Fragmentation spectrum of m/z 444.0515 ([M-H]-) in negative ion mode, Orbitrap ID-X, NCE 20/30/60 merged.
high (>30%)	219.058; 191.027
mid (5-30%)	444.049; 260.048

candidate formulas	C17H15ClF3N5O2S (+0.2 ppm), C18H20ClNO8S (-2.3 ppm), C19H15F4NO5S (-4.3 ppm); 160 CHNOPSFCl formulas within 5 ppm
formula	C17H15ClF3N5O2S
class	Organoheterocyclic compounds > Thienopyrimidines
smiles	Cc1nc2sc3c(c2c(=O)n1NC(=O)c1nn(C)c(C(F)(F)F)c1Cl)CCCC3
